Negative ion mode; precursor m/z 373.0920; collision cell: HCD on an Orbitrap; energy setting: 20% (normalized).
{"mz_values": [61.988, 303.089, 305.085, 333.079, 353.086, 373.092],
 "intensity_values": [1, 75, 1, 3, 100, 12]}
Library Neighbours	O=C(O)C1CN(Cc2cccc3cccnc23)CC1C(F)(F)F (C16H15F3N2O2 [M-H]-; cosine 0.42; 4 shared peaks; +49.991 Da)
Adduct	[M-H]-
Candidate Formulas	C18H13F3N4O2 (+0.6 ppm), C16H18N6OS2 (+2.5 ppm), C17H17F3O6 (+4.2 ppm); 75 CHNOPSFCl formulas within 5 ppm
Formula	C18H13F3N4O2
Neutral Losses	FH (hydrogen fluoride) to 353.086
Smiles	O=C(Nc1ccc(OC(F)F)cc1F)c1cccc(Nc2ncccn2)c1
